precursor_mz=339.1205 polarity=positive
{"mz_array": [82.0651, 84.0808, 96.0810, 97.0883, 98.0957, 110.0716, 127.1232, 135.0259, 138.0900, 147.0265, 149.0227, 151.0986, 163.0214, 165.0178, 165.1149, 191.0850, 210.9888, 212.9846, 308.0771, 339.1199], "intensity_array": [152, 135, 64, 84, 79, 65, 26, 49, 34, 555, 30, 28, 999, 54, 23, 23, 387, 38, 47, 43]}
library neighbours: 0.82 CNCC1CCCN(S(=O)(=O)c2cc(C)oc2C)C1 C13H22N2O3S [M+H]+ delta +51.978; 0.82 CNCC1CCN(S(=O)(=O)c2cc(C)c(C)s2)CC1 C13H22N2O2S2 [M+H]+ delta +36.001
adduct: [M+H]+
formula: C16H22N2O2S2
precursor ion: C16H23N2O2S2+
smiles: CNCC1CCCN(S(=O)(=O)c2c(C)sc3ccccc23)C1
instrument: Bruker timsTOF Pro 2
collision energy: 40 eV
ccs: 176.8
